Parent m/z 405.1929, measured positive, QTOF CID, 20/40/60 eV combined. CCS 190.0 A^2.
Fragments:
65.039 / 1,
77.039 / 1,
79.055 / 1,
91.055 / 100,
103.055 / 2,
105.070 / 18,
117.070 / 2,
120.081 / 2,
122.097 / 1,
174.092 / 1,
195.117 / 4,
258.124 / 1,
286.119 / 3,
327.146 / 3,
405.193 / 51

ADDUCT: [M+H]+
CANDIDATE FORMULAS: C23H24N4O3 (+1.9 ppm), C12H24N10O6 (-6.0 ppm), C18H32F4OS2 (+6.3 ppm), C11H21F5N10O (+9.0 ppm), C15H23F3N8O2 (-9.9 ppm); 118 CHNOPSFCl formulas within 10 ppm
FORMULA: C23H24N4O3
PRECURSOR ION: C23H25N4O3+
GROUPS: amide, lactam, benzene ring
SMILES: O=C(Cc1noc(C2CC(=O)N(Cc3ccccc3)C2)n1)NCCc1ccccc1
